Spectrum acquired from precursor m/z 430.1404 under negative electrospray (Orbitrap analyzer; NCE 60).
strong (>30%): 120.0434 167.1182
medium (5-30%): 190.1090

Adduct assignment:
[M+Cl]-
From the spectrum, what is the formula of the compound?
C19H21N7O3
Fragmentation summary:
190.1090 C9H12N5-
Single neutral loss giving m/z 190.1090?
C10H9ClN2O3
Which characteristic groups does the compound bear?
urea, benzene ring, piperazine
Tentative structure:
c1(NC(=O)N2CCN(c3cnn4c(C)nnc4c3)CC2)ccc2c(c1)OCCO2
Identity:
N-(2,3-DIHYDRO-1,4-BENZODIOXIN-6-YL)-4-{3-METHYL-[1,2,4]TRIAZOLO[4,3-B]PYRIDAZIN-7-YL}PIPERAZINE-1-CARBOXAMIDE
